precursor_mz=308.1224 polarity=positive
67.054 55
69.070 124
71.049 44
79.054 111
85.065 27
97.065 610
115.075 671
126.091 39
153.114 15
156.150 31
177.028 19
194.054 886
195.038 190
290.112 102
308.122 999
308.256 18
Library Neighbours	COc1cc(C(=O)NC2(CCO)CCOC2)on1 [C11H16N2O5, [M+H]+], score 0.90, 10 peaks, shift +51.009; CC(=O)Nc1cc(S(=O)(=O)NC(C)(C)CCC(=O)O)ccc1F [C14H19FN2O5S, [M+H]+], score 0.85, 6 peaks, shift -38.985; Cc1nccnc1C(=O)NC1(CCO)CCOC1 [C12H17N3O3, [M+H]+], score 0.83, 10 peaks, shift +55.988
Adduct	[M+H]+
Formula	C12H16F3N3O3
Precursor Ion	C12H17F3N3O3+
Smiles	Cc1c(C(=O)NC2(CCO)CCOC2)n[nH]c1C(F)(F)F
Instrument	Orbitrap ID-X
Collision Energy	20% (normalized)
